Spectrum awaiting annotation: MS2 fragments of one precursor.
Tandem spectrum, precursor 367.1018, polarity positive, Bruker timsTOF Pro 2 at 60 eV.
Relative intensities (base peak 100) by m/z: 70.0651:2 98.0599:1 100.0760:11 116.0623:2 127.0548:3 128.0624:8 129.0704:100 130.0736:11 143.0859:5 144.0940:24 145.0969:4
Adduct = [M+H]+
Fragments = 144.0940 C11H12+; 143.0859 C11H11+; 129.0704 C10H9+; 128.0624 C10H8+; 100.0760 C5H10NO+
Formula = C17H23BrN2O2
Smiles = NC1(C(=O)NC2CCCCc3cc(Br)ccc32)CCOCC1
